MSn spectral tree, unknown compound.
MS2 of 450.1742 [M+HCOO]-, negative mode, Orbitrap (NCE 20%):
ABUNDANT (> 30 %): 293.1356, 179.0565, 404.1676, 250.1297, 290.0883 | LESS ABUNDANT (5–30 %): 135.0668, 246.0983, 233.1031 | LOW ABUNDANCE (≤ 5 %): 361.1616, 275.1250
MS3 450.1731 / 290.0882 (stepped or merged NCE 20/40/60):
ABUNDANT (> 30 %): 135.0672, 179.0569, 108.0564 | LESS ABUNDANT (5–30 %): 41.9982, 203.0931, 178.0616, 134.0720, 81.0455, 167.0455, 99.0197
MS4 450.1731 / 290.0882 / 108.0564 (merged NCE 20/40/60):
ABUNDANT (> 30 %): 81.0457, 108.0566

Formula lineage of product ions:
C18H24N7O7-, minus C6H12N2O3 gives C12H12N5O4-, minus C7H6N2O4 gives C5H6N3-
Question: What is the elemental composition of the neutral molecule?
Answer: C17H23N7O5
Question: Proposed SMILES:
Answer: N1(C)C(=O)CC(C(=O)NC(Cc2cnc[nH]2)C(=O)N2CCCC2C(N)=O)NC1=O
Question: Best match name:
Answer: Taltirelin
